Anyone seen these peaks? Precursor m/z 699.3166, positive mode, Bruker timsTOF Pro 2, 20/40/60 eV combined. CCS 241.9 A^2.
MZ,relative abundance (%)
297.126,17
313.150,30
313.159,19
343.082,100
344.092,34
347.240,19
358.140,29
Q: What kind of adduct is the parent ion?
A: [2M+H]+
Q: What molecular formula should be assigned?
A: C19H19N5O2
